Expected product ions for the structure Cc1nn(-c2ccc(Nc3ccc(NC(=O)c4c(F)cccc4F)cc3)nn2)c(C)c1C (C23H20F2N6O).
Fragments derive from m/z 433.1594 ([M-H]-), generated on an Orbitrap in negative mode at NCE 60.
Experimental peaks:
66.034 | 5
73.008 | 4 [C6H-]
93.014 | 98 [C6H2F-]
109.076 | 69 [C6H9N2-]
113.020 | 100 [C6H3F2-]
157.039 | 8
174.102 | 17
181.039 | 4
182.035 | 10
209.045 | 12 [C11H5N4O-]
303.066 | 4
319.129 | 20
